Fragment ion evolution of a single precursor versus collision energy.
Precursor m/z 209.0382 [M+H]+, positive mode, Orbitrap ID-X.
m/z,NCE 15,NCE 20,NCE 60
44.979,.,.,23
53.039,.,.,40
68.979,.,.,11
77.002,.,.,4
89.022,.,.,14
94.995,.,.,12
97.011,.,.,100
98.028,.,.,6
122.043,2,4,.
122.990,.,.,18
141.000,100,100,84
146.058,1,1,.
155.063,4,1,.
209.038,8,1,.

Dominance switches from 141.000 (C6H5O2S+) to 97.011 (C5H5S+) across the collision energy range.
Fragments: 141.000 C6H5O2S+; 122.990 C6H3OS+; 97.011 C5H5S+; 94.995 C5H3S+
Formula: C9H8N2O2S
Class: Thiophenes / Thiophene carboxylic acids and derivatives
Smiles: O=C(O)c1cc(Cn2cccn2)cs1
